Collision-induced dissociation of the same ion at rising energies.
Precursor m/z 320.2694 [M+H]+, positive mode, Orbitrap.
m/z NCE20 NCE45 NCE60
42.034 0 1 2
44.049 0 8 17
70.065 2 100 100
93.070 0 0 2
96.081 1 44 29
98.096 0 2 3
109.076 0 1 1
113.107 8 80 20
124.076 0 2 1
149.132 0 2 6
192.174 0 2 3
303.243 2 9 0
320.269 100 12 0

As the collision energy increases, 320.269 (C19H34N3O+) gives way to 70.065 (C4H8N+) as the dominant ion.
Top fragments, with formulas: 113.107 C6H13N2+; 96.081 C6H10N+; 70.065 C4H8N+; 44.049 C2H6N+
Which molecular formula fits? C19H33N3O
Assigned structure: CN(CC12CC3CC(CC(C3)C1)C2)C(=O)CN1CCC(N)CC1
